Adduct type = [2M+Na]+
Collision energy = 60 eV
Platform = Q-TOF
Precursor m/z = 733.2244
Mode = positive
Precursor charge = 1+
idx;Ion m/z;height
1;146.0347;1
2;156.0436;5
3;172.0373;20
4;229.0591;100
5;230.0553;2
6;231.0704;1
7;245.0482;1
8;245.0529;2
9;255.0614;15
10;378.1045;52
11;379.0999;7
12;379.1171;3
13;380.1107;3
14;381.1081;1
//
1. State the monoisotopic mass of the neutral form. 355.1168
2. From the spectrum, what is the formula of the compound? C18H17N3O5
3. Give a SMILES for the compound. COc1ccc(OCC(=O)Nc2nonc2-c2ccc(OC)cc2)cc1
4. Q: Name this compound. 2-(4-methoxyphenoxy)-N-[4-(4-methoxyphenyl)-1,2,5-oxadiazol-3-yl]acetamide
